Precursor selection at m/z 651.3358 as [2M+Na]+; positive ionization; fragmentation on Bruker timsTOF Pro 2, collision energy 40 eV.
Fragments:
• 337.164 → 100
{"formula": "C17H22N4O2", "precursor_ion": "C34H44N8NaO4+"}
